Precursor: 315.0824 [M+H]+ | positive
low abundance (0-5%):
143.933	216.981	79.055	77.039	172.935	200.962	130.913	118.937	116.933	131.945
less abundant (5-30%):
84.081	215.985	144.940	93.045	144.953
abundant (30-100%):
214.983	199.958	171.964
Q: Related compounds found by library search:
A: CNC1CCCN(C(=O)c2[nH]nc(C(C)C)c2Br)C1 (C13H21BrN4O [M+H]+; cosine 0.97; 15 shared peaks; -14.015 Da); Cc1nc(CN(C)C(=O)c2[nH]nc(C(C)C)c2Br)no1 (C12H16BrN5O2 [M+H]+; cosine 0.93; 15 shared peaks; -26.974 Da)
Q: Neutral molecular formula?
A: C12H19BrN4O
Q: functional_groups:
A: amide, primary amine, piperidine, pyrazole, aryl bromide
Q: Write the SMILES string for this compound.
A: CC(C)c1n[nH]c(C(=O)N2CCCC(N)C2)c1Br
Q: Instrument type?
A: Bruker timsTOF Pro 2
Q: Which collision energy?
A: 60 eV
